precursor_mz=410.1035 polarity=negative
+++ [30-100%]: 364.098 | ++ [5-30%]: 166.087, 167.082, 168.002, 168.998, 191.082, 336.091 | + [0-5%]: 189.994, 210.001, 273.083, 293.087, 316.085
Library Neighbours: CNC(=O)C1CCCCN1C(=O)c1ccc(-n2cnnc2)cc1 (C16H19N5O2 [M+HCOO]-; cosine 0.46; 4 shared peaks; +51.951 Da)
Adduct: [M+HCOO]-
Neutral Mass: 365.1055
Formula: C16H17ClFN5O2
Precursor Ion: C17H18ClFN5O4-
Neutral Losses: CH2O2 (formic acid from the adduct) to 364.098
Smiles: c1ccc(-n2cc(C(=O)NC3(C(N)=O)CCCCC3)nn2)c(F)c1Cl
Instrument: Bruker timsTOF Pro 2
Collision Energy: 20 eV
Ccs: 194.4
